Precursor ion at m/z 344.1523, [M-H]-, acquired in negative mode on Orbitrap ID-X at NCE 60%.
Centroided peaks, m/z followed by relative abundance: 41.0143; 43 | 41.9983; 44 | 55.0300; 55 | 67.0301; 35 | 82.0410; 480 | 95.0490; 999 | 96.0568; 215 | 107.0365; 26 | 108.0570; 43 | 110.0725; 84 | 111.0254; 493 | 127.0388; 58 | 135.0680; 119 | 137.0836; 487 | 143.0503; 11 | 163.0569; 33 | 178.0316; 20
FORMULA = C17H20FN5O2
GROUPS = urea, benzene ring, aryl fluoride
SMILES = Cc1nc2n(n1)CCN(C(=O)NC1CCCOc3cc(F)ccc31)C2
